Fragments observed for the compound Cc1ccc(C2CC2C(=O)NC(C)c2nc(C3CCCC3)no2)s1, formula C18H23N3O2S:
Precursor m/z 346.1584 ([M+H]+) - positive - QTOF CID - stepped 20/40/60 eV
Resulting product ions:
intense, 30-100%: 137.043 [C8H9S+], 150.014, 165.038 [C9H9OS+], 248.140 [C13H18N3O2+]
moderate, 5-30%: 77.039, 91.054, 97.011 [C5H5S+], 103.055, 110.060 [C6H8NO+], 111.092 [C6H11N2+], 122.019 [C7H6S+], 131.050, 132.057 [C7H6N3+], 139.038 [C5H5N3O2+], 147.027 [C9H7S+], 167.034, 208.080 [C11H14NOS+], 346.158 [C18H24N3O2S+]
faint, 0-5%: 93.070, 121.065
CCS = 191.1
